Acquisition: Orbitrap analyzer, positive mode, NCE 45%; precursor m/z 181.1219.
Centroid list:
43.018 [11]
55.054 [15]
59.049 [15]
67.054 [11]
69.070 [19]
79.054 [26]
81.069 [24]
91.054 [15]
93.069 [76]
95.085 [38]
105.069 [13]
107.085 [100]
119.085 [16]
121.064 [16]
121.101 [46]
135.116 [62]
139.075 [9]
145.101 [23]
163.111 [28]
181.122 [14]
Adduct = [M+H]+
Formula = C11H16O2
Name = Dihydroactinidiolide
Smiles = C1(C)(C)CCCC2(C)OC(=O)C=C12
Reported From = Nicotiana tabacum, Vitis vinifera, Centipeda minima, Actinidia polygama and 2 more
